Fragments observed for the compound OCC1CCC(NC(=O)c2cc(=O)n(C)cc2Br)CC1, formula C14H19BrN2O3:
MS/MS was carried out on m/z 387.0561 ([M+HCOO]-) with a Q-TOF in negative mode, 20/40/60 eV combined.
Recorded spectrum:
STRONG [> 30 %]:
185.9557 [C6H5BrNO-], 341.0503 [C14H18BrN2O3-]
MEDIUM [5–30 %]:
78.9183 [Br-], 342.0487
WEAK [≤ 5 %]:
342.0370, 342.0603 [C14H19BrN2O3-], 343.0519
CCS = 239.3
